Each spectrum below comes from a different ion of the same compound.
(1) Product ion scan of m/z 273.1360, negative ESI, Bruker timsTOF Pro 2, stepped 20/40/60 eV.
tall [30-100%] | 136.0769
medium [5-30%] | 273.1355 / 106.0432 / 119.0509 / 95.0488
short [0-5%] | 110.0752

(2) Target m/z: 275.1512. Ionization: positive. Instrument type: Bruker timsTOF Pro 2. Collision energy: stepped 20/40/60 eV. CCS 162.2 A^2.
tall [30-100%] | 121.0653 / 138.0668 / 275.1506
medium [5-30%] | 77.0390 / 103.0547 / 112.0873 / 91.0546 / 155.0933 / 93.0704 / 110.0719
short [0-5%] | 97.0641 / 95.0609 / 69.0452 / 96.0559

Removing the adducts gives 274.1433 from 273.1360 as [M-H]-, 274.1439 from 275.1512 as [M+H]+.
FORMULA	C14H18N4O2
FRAGMENTS	from the [M+H]+ precursor, 138.0668 C6H8N3O+; 121.0653 C8H9O+; 112.0873 C5H10N3+; 103.0547 C8H7+; 77.0390 C6H5+
SMILES	Cc1cc(NC(=O)NCCc2ccc(O)cc2)nn1C
